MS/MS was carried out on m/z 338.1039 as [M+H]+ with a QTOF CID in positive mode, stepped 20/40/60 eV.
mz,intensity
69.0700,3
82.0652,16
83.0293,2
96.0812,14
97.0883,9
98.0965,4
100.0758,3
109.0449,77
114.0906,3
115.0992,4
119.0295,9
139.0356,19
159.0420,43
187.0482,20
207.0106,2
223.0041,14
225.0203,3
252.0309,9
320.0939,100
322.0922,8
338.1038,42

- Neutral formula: C14H18F3NO3S
- What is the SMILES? CC1CN(S(=O)(=O)c2ccc(CC(F)(F)F)cc2)CCC1O
